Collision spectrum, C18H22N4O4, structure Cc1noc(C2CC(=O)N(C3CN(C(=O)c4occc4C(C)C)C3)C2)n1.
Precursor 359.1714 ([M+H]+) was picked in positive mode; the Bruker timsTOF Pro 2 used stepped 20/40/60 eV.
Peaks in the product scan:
mz,intensity,formula
137.0607,100,C8H9O2+
359.1714,97,C18H23N4O4+
224.1036,61,
206.0931,38,C10H12N3O2+
140.0713,28,
192.1027,21,C11H14NO2+
109.0294,14,
180.0777,13,C8H10N3O2+
